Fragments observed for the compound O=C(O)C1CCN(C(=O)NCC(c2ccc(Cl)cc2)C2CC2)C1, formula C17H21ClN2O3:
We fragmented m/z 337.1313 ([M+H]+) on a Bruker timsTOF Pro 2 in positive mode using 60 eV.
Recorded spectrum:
MAJOR (over 30%):
70.065 / 98.060 / 125.015 / 129.070
MODERATE (5 to 30%):
68.049 / 69.034 / 96.045 / 128.063
